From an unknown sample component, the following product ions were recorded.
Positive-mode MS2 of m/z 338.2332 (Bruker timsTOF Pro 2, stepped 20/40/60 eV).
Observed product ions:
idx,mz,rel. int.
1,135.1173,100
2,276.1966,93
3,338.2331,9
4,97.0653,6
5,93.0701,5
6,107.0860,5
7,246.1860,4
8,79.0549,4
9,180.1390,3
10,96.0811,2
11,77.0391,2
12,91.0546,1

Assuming [M+H]+, what neutral mass results? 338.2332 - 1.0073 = 337.2259 Da.
There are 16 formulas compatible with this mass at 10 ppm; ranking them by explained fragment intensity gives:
C19H31NO4 +1.8 ppm, 100%
C17H28FN5O -5.5 ppm, 59%
C15H27N7O2 +9.8 ppm, 57%
C20H27N5 -2.1 ppm, 53%
C19H31NO4 is favoured by the fragmentation data (+1.8 ppm; RDBE 5).
Assigned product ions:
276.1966 C17H26NO2+, loss of C2H6O2
135.1173 C10H15+, loss of C9H17NO4
107.0860 C8H11+, loss of C11H21NO4
97.0653 C6H9O+, loss of C13H23NO3
93.0701 C7H9+, loss of C12H23NO4
Matched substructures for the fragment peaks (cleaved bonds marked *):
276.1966 *C1(CNC(=O)C23CC4CC(CC(C4)C2)C3)CCOCC1
135.1173 *C12CC3CC(CC(C3)C1)C2
97.0653 *CC1(*)CCOCC1
The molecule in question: N-{[4-(2-hydroxyethoxy)oxan-4-yl]methyl}adamantane-1-carboxamide (C19H31NO4), SMILES O=C(NCC1(OCCO)CCOCC1)C12CC3CC(CC(C3)C1)C2.
